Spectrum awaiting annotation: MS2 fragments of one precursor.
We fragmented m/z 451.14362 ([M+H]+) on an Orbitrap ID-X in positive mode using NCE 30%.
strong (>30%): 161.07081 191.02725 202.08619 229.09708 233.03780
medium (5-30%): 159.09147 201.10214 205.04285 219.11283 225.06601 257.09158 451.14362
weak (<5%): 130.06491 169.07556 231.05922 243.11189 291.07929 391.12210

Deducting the [M+H]+ adduct from the precursor gives 451.14362 - 1.0073 = 450.1363 Da.
Even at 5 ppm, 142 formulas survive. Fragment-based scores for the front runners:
C14H24FN8O4PS +0.1 ppm, 100%
C23H22N4O4S +0.4 ppm, 100%
C15H18N10O7 +0.8 ppm, 100%
C16H22N10O2S2 -1.2 ppm, 100%
C22H24ClFN2O5 +1.3 ppm, 99%
Product-ion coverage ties C23H22N4O4S with C15H18N10O7; formula assigned as C23H22N4O4S (+0.4 ppm, RDBE 15).
Fragment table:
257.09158 C14H13N2O3+, loss of C9H10N2OS
233.03780 C11H9N2O2S+, loss of C12H14N2O2
229.09708 C13H13N2O2+, loss of C10H10N2O2S
225.06601 C13H9N2O2+, loss of C10H14N2O2S
205.04285 C10H9N2OS+, loss of C13H14N2O3
202.08619 C12H12NO2+, loss of C11H11N3O2S
191.02725 C9H7N2OS+, loss of C14H16N2O3
161.07081 C9H9N2O+, loss of C14H14N2O3S
159.09147 C10H11N2+, loss of C13H12N2O4S; tryptophan immonium
Structure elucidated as COC(=O)C(Cc1c[nH]c2ccccc12)NC(=O)CSCc1nc(=O)c2ccccc2[nH]1; its formula is C23H22N4O4S.
